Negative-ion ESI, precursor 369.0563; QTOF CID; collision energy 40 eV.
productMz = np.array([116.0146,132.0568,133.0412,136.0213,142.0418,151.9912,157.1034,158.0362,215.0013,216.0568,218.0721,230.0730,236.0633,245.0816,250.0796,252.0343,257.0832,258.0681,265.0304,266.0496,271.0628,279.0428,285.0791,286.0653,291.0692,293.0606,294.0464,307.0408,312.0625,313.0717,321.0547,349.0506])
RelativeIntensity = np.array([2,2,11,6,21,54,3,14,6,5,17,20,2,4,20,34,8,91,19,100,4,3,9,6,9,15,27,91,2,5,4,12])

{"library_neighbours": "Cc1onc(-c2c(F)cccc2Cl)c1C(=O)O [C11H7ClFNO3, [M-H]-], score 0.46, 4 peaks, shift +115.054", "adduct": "[M-H]-", "formula": "C18H12ClFN4O2", "fragments": "349.0506 C18H10ClN4O2-; 313.0717 C18H9N4O2-; 291.0692 C16H8FN4O-; 215.0013 C11H4ClN2O-; 158.0362 C8H4N3O-", "smiles": "Cc1onc(-c2c(F)cccc2Cl)c1C(=O)Nc1nc2ccccc2[nH]1"}
